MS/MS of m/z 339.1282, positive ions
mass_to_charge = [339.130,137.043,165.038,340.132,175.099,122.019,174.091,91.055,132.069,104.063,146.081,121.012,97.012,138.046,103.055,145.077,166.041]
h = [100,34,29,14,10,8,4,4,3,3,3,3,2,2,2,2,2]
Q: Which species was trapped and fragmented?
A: [M+H]+
Q: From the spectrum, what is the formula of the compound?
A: C18H18N4OS
Q: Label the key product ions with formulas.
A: 175.099 C9H11N4+, 165.038 C9H9OS+, 137.043 C8H9S+, 122.019 C7H6S+, 91.055 C7H7+
Q: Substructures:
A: amide, thioether, benzene ring, pyridine, pyrazole
Q: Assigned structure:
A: CSc1ccc(C)c(C(=O)Nc2[nH]nc(-c3ccncc3)c2C)c1
Q: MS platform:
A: Bruker timsTOF Pro 2
Q: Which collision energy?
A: stepped 20/40/60 eV
Q: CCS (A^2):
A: 188.1
